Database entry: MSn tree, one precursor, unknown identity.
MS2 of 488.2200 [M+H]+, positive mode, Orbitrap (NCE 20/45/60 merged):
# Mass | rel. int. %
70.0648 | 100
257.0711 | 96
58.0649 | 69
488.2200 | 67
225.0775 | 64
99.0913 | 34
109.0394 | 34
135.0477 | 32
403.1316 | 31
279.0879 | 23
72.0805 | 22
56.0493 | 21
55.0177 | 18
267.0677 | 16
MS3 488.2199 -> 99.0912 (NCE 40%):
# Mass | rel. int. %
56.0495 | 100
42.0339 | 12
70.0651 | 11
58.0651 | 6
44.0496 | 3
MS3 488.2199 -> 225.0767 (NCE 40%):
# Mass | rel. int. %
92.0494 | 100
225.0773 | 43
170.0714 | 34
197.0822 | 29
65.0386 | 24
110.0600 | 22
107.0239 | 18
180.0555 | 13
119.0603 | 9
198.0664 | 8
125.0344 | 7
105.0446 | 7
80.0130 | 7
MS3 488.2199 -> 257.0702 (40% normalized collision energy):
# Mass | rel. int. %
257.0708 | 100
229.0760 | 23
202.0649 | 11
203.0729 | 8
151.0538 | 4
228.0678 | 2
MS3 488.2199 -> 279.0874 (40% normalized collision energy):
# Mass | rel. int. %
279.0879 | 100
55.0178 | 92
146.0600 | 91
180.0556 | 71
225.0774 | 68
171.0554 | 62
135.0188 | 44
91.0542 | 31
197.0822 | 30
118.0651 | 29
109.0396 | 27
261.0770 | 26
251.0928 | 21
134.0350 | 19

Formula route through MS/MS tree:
C26H27FN7O2+ -(C21H16FN5O2)-> C5H11N2+
C26H27FN7O2+ -(C14H18FN3O)-> C12H9N4O+
C26H27FN7O2+ -(C11H16FN3)-> C15H11N4O2+
Anyone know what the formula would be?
C26H26FN7O2
What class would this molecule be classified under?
Diazinanes / Piperazines
Compound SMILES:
C=CC(=O)Nc1cccc(Oc2nc(Nc3ccc(N4CCN(C)CC4)c(F)c3)nc3[nH]ccc23)c1
Name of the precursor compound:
Avitinib
